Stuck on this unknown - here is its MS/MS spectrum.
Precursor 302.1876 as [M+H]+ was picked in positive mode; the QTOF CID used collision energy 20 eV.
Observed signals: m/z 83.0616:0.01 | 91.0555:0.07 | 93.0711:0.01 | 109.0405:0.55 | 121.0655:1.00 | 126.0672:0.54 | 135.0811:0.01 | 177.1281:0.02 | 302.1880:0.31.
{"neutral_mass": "301.1790", "precursor_ion": "C17H24N3O2+", "fragments": "126.0672 C5H8N3O+; 121.0655 C8H9O+; 109.0405 C5H5N2O+", "formula": "C17H23N3O2", "smiles": "COc1ccccc1CC(NC(=O)c1cnn(C)c1)C(C)C"}
